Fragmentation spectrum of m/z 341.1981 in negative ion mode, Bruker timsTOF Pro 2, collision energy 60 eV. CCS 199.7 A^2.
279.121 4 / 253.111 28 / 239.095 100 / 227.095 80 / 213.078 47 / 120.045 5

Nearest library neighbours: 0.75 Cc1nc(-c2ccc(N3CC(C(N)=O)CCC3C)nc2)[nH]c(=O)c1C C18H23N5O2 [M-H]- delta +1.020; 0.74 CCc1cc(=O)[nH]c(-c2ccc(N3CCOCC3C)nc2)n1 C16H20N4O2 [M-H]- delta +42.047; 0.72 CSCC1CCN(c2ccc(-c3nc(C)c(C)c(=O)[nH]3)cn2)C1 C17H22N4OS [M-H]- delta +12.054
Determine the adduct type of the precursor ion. [M-H]-
Molecular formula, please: C19H26N4O2
Can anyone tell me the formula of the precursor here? C19H25N4O2-
Annotated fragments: 253.111 C14H13N4O-; 239.095 C13H11N4O-; 227.095 C12H11N4O-; 213.078 C11H9N4O-
Structural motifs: pyridine; piperidine; pyrimidine
Can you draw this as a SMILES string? CCOCC1CCCN(c2ccc(-c3nc(C)c(C)c(=O)[nH]3)cn2)C1
Library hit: 2-{6-[3-(ethoxymethyl)piperidin-1-yl]pyridin-3-yl}-5,6-dimethyl-3,4-dihydropyrimidin-4-one
